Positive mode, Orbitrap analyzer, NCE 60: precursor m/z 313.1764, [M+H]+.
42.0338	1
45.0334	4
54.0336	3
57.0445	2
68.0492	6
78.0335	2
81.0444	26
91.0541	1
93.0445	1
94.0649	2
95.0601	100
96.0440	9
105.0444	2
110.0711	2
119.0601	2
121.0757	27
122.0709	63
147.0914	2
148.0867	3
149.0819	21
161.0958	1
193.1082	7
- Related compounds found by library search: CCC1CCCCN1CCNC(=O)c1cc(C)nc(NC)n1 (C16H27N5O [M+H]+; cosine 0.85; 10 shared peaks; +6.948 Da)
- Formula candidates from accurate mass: C16H20N6O (-2.4 ppm), C13H26F2N2O2S (+2.6 ppm), C18H29ClS (+4.1 ppm); 16 CHNOPSFCl formulas within 5 ppm
- Provide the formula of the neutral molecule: C16H20N6O
- Label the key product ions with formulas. 149.0819 C7H9N4+, 122.0709 C6H8N3+, 121.0757 C7H9N2+, 95.0601 C5H7N2+, 81.0444 C4H5N2+
- SMILES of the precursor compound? CNc1nc(C)cc(C(=O)N2CCN(c3ccccn3)CC2)n1
